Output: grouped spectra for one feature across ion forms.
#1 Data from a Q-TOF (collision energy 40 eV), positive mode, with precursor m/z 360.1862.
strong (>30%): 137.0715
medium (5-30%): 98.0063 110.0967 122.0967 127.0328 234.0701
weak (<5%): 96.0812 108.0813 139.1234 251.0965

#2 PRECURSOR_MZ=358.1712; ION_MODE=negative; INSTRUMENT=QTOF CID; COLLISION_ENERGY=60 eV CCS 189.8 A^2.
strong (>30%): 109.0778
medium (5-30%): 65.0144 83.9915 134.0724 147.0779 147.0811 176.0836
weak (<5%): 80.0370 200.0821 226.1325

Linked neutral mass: 359.1789 from 360.1862 as [M+H]+; 359.1785 from 358.1712 as [M-H]-
1. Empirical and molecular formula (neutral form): C18H25N5OS
2. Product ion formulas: from the [M+H]+ precursor, 234.0701 C11H12N3OS+, 137.0715 C7H9N2O+, 127.0328 C5H7N2S+, 110.0967 C7H12N+, 98.0063 C4H4NS+
3. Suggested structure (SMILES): CCCc1cc(C(=O)N(Cc2nccs2)C2CC23CCNCC3)[nH]n1
